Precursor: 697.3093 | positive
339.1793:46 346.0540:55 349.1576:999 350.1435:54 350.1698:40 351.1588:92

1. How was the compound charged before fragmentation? [2M+H]+
2. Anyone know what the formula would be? C18H24N2O3S
3. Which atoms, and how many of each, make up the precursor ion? C36H49N4O6S2+
4. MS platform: Bruker timsTOF Pro 2
5. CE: 20 eV
6. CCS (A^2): 254.6
